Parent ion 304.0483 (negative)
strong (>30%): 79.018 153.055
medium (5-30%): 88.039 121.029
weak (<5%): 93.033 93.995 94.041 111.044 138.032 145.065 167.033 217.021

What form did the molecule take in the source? [M-H]-
Which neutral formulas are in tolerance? C10H10F3N5OS (-0.8 ppm), C12H11ClF3N3O (+4.3 ppm), C11H15NO7S (-4.4 ppm), C12H17ClNO4P (-9.2 ppm), C9H12ClN5O5 (+9.4 ppm); 57 CHNOPSFCl formulas within 10 ppm
Q: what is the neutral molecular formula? C11H15NO7S
Main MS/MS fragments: 153.055 C8H9O3-; 121.029 C7H5O2-; 88.039 C3H6NO2-
Which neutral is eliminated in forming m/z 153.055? C3H5NO4S
Identify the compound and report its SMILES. COC(=O)c1c(C)oc(C)c1S(=O)(=O)N(C)CC(=O)O
Which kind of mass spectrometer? Bruker timsTOF Pro 2
Which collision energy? 40 eV
CCS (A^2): 171.5
